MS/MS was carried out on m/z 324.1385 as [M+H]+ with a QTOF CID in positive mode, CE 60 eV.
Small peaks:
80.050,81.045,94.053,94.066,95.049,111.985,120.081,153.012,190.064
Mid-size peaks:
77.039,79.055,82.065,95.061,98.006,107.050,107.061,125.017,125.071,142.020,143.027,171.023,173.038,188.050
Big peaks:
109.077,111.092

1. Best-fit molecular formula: C15H21N3O3S
2. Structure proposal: Cc1nn(C)c(C)c1S(=O)(=O)NC(C)COc1ccccc1
